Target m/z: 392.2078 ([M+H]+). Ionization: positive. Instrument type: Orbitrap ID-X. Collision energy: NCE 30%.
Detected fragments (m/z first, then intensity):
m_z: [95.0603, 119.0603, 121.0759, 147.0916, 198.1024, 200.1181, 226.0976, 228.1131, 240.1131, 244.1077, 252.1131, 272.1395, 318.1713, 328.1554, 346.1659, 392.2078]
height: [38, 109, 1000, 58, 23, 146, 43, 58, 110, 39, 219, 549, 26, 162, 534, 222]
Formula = C22H25N5O2
Rdbe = 13
Name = ETHYL 6,7-DIMETHYL-3-[4-(PYRIDIN-2-YL)PIPERAZIN-1-YL]QUINOXALINE-2-CARBOXYLATE
Smiles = C1CN(c2nc3cc(C)c(C)cc3nc2C(=O)OCC)CCN1c1ccccn1
